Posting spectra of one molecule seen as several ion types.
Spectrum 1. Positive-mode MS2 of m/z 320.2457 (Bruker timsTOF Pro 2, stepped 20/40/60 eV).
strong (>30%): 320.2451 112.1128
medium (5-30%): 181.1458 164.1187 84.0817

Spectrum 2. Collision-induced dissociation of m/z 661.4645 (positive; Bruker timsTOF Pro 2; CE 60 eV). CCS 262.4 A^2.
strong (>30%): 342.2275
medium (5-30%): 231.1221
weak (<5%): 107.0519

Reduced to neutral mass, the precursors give 319.2384 from 320.2457 as [M+H]+; 319.2376 from 661.4645 as [2M+Na]+.
1. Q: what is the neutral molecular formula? C17H29N5O
2. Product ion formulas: from the [2M+Na]+ precursor, 342.2275 C17H29N5NaO+, 231.1221 C10H16N4NaO+
3. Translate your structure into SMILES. CCN1CCCCC1C(=O)NCCc1nnc2n1CCCCC2
4. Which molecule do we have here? 1-ethyl-N-(2-{5H,6H,7H,8H,9H-[1,2,4]triazolo[4,3-a]azepin-3-yl}ethyl)piperidine-2-carboxamide
